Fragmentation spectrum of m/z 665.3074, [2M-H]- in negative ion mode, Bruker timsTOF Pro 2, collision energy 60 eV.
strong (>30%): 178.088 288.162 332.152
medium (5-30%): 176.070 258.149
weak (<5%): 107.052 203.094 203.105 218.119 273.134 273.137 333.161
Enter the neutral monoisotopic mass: 333.1576. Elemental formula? C18H23NO5. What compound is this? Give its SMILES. COc1c(C)cc(C(=O)N2CC3COCCC3(C(=O)O)C2)cc1C.
